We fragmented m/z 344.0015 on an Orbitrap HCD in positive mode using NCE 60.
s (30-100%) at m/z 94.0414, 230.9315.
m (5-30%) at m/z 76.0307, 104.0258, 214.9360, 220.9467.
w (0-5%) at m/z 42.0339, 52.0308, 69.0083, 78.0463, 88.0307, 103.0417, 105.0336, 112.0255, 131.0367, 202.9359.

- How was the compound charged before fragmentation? [M+H]+
- What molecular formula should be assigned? C10H10IN5O
- Report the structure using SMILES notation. CCn1nnc(NC(=O)c2ccccc2I)n1
